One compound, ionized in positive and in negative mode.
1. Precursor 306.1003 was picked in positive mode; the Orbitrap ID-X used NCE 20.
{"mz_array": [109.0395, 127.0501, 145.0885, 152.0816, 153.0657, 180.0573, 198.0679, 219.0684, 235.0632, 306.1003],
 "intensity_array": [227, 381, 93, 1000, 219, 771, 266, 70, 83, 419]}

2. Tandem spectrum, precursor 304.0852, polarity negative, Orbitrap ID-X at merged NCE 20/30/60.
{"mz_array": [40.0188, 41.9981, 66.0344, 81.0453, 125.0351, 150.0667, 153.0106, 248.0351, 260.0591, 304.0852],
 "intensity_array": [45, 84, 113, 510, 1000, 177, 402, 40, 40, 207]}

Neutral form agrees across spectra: 305.0930 from 306.1003 as [M+H]+, 305.0925 from 304.0852 as [M-H]-.
Formula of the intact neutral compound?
C15H16ClN3O2
Assigned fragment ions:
from the [M+H]+ precursor, 198.0679 C10H13ClNO+, 180.0573 C10H11ClN+, 153.0657 C7H9N2O2+, 152.0816 C7H10N3O+, 109.0395 C5H5N2O+
What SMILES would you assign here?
N1(C(=O)c2cc(C)[nH]n2)CCOC(c2ccc(Cl)cc2)C1
